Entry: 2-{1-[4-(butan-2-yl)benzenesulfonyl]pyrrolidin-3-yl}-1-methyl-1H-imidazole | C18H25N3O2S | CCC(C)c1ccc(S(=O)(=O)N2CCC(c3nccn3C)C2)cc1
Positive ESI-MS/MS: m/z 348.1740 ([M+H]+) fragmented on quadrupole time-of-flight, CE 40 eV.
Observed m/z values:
dominant, >30% | 108.0691 [C6H8N2+] 109.0766 [C6H9N2+] 348.1749 [C18H26N3O2S+]
intermediate, 5-30% | 83.0612 [C4H7N2+] 96.0687 [C5H8N2+] 107.0610 [C6H7N2+] 123.0849 133.1017 [C10H13+] 150.1031 [C8H12N3+] 214.0651
minor, <5% | 161.1075 319.1353 [C16H21N3O2S+]
